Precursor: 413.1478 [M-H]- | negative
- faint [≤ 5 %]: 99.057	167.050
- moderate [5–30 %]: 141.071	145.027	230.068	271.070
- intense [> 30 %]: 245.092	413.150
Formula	C23H21F3N2O2
Fragments	271.070 C12H10F3N2O2-, 245.092 C11H12F3N2O-, 230.068 C10H9F3N2O-, 167.050 C12H7O-, 145.027 C7H4F3-, 141.071 C11H9-
Smiles	CC(NC(=O)CNC(=O)Cc1cccc2ccccc12)c1cccc(C(F)(F)F)c1
Instrument	Bruker timsTOF Pro 2
Collision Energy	20/40/60 eV combined
Ccs	197.7
